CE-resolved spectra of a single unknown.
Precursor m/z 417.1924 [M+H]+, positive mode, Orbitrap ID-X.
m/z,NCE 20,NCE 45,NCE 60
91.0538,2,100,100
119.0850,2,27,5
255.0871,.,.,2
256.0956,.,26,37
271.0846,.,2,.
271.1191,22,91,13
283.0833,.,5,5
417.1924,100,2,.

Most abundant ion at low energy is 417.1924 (C24H25N4O3+); at high energy it is 91.0538 (C7H7+).
- Fragment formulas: 271.1191 C14H15N4O2+, 119.0850 C9H11+, 91.0538 C7H7+
- State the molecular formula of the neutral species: C24H24N4O3
- Connectivity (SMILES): c1ccc(C(CC)C(=O)Nc2cc(-c3cn4nc(OC)ccc4n3)ccc2OC)cc1
